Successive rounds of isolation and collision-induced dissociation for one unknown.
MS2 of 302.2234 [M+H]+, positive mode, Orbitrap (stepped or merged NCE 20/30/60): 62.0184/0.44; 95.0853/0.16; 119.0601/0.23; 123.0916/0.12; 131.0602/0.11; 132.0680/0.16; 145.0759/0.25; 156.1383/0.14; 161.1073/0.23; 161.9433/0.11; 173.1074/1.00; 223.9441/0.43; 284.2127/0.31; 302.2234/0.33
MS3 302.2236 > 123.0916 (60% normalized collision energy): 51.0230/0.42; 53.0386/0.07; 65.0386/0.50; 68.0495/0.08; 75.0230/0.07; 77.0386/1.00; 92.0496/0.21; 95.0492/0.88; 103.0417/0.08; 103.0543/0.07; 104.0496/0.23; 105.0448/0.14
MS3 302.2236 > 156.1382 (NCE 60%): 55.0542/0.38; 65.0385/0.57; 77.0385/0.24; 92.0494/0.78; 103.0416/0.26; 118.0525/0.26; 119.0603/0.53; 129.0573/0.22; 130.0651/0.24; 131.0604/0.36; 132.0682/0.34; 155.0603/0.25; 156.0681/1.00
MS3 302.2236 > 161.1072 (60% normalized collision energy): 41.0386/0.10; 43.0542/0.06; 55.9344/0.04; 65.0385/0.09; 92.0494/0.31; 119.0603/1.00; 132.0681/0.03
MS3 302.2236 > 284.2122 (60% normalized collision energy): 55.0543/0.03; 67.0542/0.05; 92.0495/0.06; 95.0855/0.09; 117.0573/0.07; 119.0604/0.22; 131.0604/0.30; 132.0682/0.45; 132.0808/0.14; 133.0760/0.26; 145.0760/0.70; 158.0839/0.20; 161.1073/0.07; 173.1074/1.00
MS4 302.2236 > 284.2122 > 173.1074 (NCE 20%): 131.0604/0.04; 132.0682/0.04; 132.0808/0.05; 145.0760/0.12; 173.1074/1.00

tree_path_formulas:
C18H28N3O+ -(C8H15NO)-> C10H13N2+
C18H28N3O+ -(H2O)-> C18H26N3+ -(C7H13N)-> C11H13N2+
Determine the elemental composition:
C18H27N3O
Propose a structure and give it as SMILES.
CCCn1c(CNCC2(O)CCCCC2)nc2ccccc21
